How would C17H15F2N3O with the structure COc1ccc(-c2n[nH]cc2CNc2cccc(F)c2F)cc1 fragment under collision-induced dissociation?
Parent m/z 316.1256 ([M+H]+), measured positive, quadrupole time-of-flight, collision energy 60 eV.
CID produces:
[117.0575, 1000]
[142.0466, 546] C7H6F2N+
[160.0711, 459]
[143.0609, 458] C9H7N2+
[146.0602, 449]
[95.0295, 379] C6H4F+
[144.0680, 378] C9H8N2+
[145.0531, 374]
[114.0281, 363] C6H4F2+
[77.0390, 359] C6H5+
[130.0651, 232]
